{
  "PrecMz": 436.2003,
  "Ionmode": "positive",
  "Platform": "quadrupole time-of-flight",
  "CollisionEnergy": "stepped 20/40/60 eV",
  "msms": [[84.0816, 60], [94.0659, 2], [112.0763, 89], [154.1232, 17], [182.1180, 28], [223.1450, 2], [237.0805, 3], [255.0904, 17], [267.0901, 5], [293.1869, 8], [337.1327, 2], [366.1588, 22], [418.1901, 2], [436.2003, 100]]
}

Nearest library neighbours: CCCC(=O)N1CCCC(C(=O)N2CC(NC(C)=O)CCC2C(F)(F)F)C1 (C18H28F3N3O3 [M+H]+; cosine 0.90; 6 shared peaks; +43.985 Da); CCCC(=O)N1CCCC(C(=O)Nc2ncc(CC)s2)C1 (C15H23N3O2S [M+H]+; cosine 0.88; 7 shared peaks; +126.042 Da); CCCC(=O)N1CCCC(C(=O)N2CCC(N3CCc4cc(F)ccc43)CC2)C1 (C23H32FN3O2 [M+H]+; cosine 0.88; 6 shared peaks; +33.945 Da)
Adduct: [M+H]+
State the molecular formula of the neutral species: C22H30ClN3O4
2D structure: CCCC(=O)N1CCCC(C(=O)N2CCC(C(=O)Nc3cc(Cl)ccc3O)CC2)C1
